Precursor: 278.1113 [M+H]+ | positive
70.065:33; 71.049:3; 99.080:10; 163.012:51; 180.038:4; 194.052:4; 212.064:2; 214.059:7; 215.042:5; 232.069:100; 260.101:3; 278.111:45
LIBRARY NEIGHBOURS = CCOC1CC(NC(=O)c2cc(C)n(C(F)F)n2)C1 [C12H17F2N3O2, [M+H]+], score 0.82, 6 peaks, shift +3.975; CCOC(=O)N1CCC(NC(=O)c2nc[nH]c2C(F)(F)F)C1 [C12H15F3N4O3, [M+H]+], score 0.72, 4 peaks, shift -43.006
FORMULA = C11H14F3N3O2
FRAGMENTS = 232.069 C9H9F3N3O+, 214.059 C9H7F3N3+, 163.012 C5H2F3N2O+, 99.080 C6H11O+, 70.065 C4H8N+
NEUTRAL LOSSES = C2H6O (ethanol) to 232.069
SMILES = CCOC1CC(NC(=O)c2nc[nH]c2C(F)(F)F)C1
NAME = N-[(1s,3s)-3-ethoxycyclobutyl]-5-(trifluoromethyl)-1H-imidazole-4-carboxamide
INSTRUMENT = Bruker timsTOF Pro 2
COLLISION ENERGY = 20 eV
CCS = 153.2
